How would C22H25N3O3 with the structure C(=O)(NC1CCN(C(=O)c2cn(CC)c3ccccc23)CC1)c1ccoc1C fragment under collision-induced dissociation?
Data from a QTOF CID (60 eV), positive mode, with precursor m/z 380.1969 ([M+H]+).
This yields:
- ABUNDANT: 172.0764, 144.0450
- LESS ABUNDANT: 116.0502, 144.0819, 157.0530, 129.0580
- LOW ABUNDANCE: 143.0736, 89.0394
Ion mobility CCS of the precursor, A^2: 198.1
